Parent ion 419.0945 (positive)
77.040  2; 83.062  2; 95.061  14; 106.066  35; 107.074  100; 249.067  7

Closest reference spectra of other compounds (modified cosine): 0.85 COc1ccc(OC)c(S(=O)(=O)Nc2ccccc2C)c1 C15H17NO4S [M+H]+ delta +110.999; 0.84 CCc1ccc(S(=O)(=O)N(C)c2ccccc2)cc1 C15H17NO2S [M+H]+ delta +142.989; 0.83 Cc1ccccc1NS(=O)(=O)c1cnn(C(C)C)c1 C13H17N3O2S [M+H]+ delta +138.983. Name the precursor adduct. [M+H]+. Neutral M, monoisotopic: 418.0866. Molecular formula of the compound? C19H19ClN4O3S. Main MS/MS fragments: 107.074 C7H9N+; 106.066 C7H8N+; 95.061 C5H7N2+. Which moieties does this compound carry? amide; aniline nitrogen; sulfonamide; benzene ring; pyrazole; aryl chloride. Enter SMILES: Cc1n[nH]cc1CNC(=O)c1cc(S(=O)(=O)N(C)c2ccccc2)ccc1Cl. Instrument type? Bruker timsTOF Pro 2. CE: 40 eV. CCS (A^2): 187.1.
